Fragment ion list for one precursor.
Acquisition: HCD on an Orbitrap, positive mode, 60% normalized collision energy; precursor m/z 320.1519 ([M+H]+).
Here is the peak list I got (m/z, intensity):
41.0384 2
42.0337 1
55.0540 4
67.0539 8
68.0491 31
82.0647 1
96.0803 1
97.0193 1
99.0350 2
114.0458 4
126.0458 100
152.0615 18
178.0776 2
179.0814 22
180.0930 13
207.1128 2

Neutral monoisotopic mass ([M+H]+): 320.1519 - 1.0073 = 319.1446 Da
At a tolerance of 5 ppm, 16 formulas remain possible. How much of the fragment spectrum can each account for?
C15H18FN5O2 +0.5 ppm, 100%
C12H19F2N5O3 -3.0 ppm, 99%
C10H19ClFN9 +3.2 ppm, 99%
C13H23FN3O3P -4.6 ppm, 99%
Best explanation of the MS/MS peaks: C15H18FN5O2 (+0.5 ppm, RDBE 9).
Main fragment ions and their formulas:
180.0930 C9H11FN3+, loss of C6H8N2O2
179.0814 C9H11N2O2+, loss of C6H8FN3
152.0615 C7H7FN3+, loss of C8H12N2O2
126.0458 C5H5FN3+, loss of C10H14N2O2
114.0458 C4H5FN3+, loss of C11H14N2O2
68.0491 C4H6N+, loss of C11H13FN4O2
67.0539 C5H7+, loss of C10H12FN5O2
55.0540 C4H7+, loss of C11H12FN5O2
Hence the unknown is O=C1CN(C2CCN(c3ncncc3F)CC2)C(=O)N1C1CC1, corresponding to C15H18FN5O2.
